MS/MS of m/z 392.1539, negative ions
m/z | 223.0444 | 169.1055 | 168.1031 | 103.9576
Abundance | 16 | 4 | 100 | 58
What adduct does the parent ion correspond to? [M-H]-. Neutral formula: C20H27NO5S. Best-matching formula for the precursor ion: C20H26NO5S-. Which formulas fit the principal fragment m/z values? 223.0444 C11H11O3S-, 168.1031 C9H14NO2-, 103.9576 C2O3S-. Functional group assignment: carboxylic acid; amide; sulfone; benzene ring; pyrrolidine. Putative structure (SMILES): C(CCS(=O)(=O)CC(=O)N1C(C(=O)O)CC2CCCCC21)c1ccccc1. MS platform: Bruker timsTOF Pro 2. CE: 60 eV. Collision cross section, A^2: 193.0.
